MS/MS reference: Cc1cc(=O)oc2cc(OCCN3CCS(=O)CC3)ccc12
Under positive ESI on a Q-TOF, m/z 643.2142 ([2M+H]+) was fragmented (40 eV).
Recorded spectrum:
strong (>30%): 322.1109
medium (5-30%): 146.0637 246.1129
weak (<5%): 232.0977
Collision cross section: 230.9
